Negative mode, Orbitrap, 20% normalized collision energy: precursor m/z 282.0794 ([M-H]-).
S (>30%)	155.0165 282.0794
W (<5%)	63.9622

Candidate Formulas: C14H10FN5O (-0.9 ppm), C17H9N5 (+3.1 ppm), C16H14ClN3 (-3.4 ppm), C9H10F5N5 (+3.7 ppm), C13H17NO4S (-4.1 ppm); 15 CHNOPSFCl formulas within 5 ppm
Formula: C13H17NO4S
Fragments: 155.0165 C7H7O2S-
Groups: carboxylic acid; sulfonamide; benzene ring; piperidine
Smiles: Cc1ccc(S(=O)(=O)N2CCCCC2C(=O)O)cc1
